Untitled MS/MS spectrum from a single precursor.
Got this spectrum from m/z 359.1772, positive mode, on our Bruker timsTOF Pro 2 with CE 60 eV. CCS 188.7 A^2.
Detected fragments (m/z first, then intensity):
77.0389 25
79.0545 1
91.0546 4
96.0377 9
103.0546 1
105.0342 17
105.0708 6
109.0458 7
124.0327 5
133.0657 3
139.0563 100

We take [M+H]+, so the intact neutral weighs 359.1772 - 1.0073 = 358.1699 Da.
Of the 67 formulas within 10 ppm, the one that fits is C20H23FN2O3 (+1.8 ppm, RDBE 10).
Consistent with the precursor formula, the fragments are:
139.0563 C8H8FO+, loss of C12H16N2O2
124.0327 C7H5FO+, loss of C13H19N2O2
109.0458 C7H6F+, loss of C13H18N2O3; fluorobenzyl
96.0377 C6H5F+, loss of C14H19N2O3
77.0389 C6H5+, loss of C14H19FN2O3; phenyl
The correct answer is N-(3,4-dihydro-2H-1-benzopyran-4-yl)-2-{[(3-fluoro-4-methoxyphenyl)methyl](methyl)amino}acetamide, C20H23FN2O3, SMILES COc1ccc(CN(C)CC(=O)NC2CCOc3ccccc32)cc1F.
